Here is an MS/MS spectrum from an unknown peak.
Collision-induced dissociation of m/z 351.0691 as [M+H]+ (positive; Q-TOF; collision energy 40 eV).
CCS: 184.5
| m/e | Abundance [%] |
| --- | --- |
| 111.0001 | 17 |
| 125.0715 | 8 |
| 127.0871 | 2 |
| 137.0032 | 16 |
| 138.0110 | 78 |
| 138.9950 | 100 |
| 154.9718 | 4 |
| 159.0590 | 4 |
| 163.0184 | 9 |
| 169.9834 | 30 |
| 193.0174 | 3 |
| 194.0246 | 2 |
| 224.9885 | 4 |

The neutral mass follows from [M+H]+ as 351.0691 - 1.0073 = 350.0618 Da.
Accurate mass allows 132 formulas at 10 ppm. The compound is C15H15ClN4O2S (+4.0 ppm, 10 rings plus double bonds).
Which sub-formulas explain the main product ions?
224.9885 C9H6ClN2OS+, loss of C6H10N2O
159.0590 C6H11N2OS+, loss of C9H5ClN2O
125.0715 C6H9N2O+, loss of C9H7ClN2OS
111.0001 C6H4Cl+, loss of C9H12N4O2S
Interpreted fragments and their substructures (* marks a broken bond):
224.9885 *SCc1noc(-c2ccc(Cl)cc2)n1
159.0590 *Sc1nnc(C(C)(C)C)o1
125.0715 *c1nnc(C(C)(C)C)o1
111.0001 *c1ccc(Cl)cc1
Structure: CC(C)(C)c1nnc(SCc2noc(-c3ccc(Cl)cc3)n2)o1 (C15H15ClN4O2S).
